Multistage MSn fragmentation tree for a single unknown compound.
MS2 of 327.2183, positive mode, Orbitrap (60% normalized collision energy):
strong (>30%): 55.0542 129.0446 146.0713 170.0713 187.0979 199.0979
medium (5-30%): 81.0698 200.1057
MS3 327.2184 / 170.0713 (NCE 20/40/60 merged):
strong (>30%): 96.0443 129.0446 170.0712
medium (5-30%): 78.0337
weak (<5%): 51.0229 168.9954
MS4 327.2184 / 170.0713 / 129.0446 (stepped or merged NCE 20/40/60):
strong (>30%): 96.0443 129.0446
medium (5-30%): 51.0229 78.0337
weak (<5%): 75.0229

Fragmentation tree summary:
C19H27N4O+, minus C9H19NO gives C10H8N3+, minus C2H3N gives C8H5N2+
1. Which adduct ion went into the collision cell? [M+H]+
2. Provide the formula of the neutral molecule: C19H26N4O
3. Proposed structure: Cc1nc(NCCC2CC(C)OC(C)C2)cc(-c2ccccn2)n1
